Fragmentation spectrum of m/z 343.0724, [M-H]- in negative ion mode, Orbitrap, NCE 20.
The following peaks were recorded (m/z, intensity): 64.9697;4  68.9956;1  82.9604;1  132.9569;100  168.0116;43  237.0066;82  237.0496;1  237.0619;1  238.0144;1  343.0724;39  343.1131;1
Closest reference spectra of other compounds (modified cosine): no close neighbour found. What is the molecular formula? C15H15F3N2O2S. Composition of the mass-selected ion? C15H14F3N2O2S-. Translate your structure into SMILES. NC(c1ccccc1)C(NS(=O)(=O)C(F)(F)F)c1ccccc1.
